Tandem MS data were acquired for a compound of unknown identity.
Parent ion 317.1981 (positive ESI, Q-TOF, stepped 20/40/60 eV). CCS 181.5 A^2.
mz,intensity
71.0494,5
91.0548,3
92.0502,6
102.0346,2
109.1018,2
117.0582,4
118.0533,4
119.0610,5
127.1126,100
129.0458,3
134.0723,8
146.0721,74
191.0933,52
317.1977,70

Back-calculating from [M+H]+, 317.1981 - 1.0073 yields a neutral mass of 316.1908 Da.
Mass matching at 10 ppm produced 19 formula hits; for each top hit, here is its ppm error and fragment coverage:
C17H24N4O2 +2.8 ppm, 100%
C17H32OS2 +4.3 ppm, 59%
C12H24F4N4O +7.0 ppm, 58%
C16H28O6 +7.1 ppm, 59%
A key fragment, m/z 92.0502, matches C6H6N+ derived from C17H24N4O2 and has no counterpart in C16H28O6.
best_formula=C17H24N4O2 ppm_error=+2.8 rdbe=8
Main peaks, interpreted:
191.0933 C9H11N4O+, loss of C8H14O
146.0721 C8H8N3+, loss of C9H17NO2
134.0723 C7H8N3+, loss of C10H17NO2
127.1126 C8H15O+, loss of C9H10N4O
92.0502 C6H6N+, loss of C11H19N3O2
71.0494 C4H7O+, loss of C13H18N4O
Pretty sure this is Cc1nn(CC(=O)NC(C)(C)C2CCCCO2)c2ncccc12 - formula checks out as C17H24N4O2.
